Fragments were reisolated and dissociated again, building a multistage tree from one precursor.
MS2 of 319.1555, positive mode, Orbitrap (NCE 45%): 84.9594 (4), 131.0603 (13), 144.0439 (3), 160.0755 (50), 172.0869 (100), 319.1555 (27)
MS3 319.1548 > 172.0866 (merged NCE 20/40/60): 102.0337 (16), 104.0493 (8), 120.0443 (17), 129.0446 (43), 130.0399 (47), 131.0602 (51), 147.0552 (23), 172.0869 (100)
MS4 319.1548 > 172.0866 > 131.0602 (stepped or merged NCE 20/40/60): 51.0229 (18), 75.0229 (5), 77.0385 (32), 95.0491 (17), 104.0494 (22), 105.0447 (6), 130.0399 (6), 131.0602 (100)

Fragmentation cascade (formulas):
C19H19N4O+ -(C9H9NO)-> C10H10N3+ -(C2H3N)-> C8H7N2+
{"adduct": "[M+H]+", "formula": "C19H18N4O", "smiles": "O=c1cccc2n1CC1CC2CN(c2cnc3ccccc3n2)C1"}
